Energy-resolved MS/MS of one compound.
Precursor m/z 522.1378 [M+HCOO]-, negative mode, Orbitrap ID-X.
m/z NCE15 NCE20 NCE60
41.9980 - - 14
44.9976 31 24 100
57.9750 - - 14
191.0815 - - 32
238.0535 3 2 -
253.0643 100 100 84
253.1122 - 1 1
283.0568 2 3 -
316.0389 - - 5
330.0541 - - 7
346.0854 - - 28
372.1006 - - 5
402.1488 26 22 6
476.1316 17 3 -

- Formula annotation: C22H27N3O5S2
- Can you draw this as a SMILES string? CCCCN1C(SCC(=O)NCc2cccc(OC)c2OC)=NS(=O)(=O)c2ccccc21
